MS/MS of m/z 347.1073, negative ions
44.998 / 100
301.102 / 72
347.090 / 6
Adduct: [M+HCOO]-
Formula: C16H18N2O2S
Precursor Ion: C17H19N2O4S-
Fragments: 301.102 C16H17N2O2S-
Smiles: O=C(Nc1cccc(OCc2cscn2)c1)C1CCCC1
Instrument: Orbitrap ID-X
Collision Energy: NCE 15%
